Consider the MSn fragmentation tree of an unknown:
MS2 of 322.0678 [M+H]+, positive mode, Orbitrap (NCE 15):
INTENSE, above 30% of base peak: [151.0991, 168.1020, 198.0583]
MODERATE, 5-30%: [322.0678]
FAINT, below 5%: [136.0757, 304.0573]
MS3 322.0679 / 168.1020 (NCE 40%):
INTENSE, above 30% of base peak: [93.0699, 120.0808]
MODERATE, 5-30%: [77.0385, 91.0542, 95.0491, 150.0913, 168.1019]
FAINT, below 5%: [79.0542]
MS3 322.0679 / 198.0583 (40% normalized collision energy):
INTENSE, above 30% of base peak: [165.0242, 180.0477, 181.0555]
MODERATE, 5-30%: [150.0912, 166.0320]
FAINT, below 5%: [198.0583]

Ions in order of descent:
C14H16N3O2S2+, minus C5H4N2S gives C9H12NO2S+
FORMULA	C14H15N3O2S2
SMILES	c1(OC)c(C)cnc(C[S+]([O-])c2nc3sccc3[nH]2)c1C
